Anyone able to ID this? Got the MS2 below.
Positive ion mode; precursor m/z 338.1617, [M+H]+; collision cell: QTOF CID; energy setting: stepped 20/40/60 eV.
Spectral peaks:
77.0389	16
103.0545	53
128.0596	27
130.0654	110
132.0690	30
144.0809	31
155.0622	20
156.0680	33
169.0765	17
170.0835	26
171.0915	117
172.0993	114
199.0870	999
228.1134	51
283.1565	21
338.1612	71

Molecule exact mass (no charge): 337.1539
State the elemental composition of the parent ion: C18H20N5O2+
Q: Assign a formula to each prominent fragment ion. 228.1134 C13H14N3O+; 199.0870 C12H11N2O+; 172.0993 C11H12N2+; 171.0915 C11H11N2+; 156.0680 C10H8N2+
Give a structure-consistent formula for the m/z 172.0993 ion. C11H12N2+
What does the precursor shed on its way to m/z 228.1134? C5H6N2O
What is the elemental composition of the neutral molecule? C18H19N5O2
Calculate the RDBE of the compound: 12
What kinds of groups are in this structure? amide, benzene ring, pyrazole
Candidate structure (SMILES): Cc1cc(C)n(-c2ccc(C(=O)NCc3nnc(C4CC4)o3)cc2)n1
Identity: N-[(5-cyclopropyl-1,3,4-oxadiazol-2-yl)methyl]-4-(3,5-dimethyl-1H-pyrazol-1-yl)benzamide
